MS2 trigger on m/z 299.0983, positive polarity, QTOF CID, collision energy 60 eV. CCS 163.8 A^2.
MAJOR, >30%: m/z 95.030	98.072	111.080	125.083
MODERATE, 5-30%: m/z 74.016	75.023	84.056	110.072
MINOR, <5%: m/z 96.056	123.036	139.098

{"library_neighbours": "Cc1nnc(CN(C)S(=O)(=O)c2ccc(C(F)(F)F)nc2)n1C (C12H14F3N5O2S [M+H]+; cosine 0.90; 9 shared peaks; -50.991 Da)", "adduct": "[M+H]+", "formula": "C12H15FN4O2S", "fragments": "110.072 C5H8N3+; 98.072 C4H8N3+; 95.030 C6H4F+; 84.056 C3H6N3+; 75.023 C6H3+", "groups": "sulfonamide; benzene ring; aryl fluoride", "smiles": "Cc1nnc(CN(C)S(=O)(=O)c2cccc(F)c2)n1C"}
